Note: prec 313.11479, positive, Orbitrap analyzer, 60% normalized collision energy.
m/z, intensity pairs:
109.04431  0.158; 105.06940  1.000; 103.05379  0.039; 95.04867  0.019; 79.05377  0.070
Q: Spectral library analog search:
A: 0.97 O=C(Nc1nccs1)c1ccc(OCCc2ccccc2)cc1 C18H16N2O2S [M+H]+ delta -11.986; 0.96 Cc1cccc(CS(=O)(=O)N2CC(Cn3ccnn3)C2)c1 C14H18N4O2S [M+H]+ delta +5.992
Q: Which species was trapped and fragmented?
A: [M]+
Q: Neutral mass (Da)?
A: 313.1148
Q: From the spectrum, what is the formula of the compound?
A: C15H20FNO3S
Q: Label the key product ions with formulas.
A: 109.04431 C7H6F+, 105.06940 C8H9+, 79.05377 C6H7+
Q: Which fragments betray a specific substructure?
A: 109.04431 = fluorobenzyl
Q: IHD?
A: 6
Q: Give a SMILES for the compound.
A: COc1cc(S(=O)(=O)NCCC2=CCCCC2)ccc1F
